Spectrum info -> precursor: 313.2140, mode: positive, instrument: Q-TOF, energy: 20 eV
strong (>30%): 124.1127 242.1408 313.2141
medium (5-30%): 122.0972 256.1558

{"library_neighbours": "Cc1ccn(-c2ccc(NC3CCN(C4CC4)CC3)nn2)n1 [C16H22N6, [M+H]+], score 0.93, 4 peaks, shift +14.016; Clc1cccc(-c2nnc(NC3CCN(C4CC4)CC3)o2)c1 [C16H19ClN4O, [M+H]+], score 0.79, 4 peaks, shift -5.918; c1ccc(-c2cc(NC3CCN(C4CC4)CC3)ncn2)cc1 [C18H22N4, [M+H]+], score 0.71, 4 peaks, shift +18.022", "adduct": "[M+H]+", "formula": "C17H24N6", "fragments": "256.1558 C14H18N5+; 242.1408 C13H16N5+; 124.1127 C8H14N+; 122.0972 C8H12N+", "smiles": "Cc1cc(C)n(-c2ccc(NC3CCN(C4CC4)CC3)nn2)n1"}
